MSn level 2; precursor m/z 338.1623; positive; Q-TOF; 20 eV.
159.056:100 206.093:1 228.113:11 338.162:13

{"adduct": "[M+H]+", "formula": "C18H19N5O2", "name": "5-cyclopropyl-3-(1-{3-methylimidazo[1,5-a]pyridine-1-carbonyl}pyrrolidin-2-yl)-1,2,4-oxadiazole", "smiles": "Cc1nc(C(=O)N2CCCC2c2noc(C3CC3)n2)c2ccccn12"}
